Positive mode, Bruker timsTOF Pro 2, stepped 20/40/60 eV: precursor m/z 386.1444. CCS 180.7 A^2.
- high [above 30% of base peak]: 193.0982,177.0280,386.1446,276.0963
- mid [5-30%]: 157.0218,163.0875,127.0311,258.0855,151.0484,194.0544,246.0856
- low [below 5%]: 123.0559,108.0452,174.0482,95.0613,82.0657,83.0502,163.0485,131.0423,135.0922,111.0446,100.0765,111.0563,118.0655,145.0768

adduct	[M+H]+
formula	C16H18F3N5O3
smiles	O=C(NC1(c2nc(C3CC3)no2)CCOCC1)c1ccnn1CC(F)(F)F
